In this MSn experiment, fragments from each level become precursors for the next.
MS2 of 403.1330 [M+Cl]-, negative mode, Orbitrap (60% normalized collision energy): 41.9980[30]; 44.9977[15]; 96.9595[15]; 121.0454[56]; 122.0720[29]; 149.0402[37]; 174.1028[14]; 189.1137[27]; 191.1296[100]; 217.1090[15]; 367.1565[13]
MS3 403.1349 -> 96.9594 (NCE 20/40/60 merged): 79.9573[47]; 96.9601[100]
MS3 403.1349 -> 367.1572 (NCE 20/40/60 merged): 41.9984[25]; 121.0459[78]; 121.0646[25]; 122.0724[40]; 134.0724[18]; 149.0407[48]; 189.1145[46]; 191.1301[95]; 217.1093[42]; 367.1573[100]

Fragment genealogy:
C20H21ClFN4O2- -(ClH)-> C20H20FN4O2-
Question: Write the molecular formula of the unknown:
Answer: C20H21FN4O2
Question: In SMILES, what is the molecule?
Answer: Cc1c(C(=O)N2CCCC(c3n[nH]c(C4CC4)n3)C2)oc2ccc(F)cc12
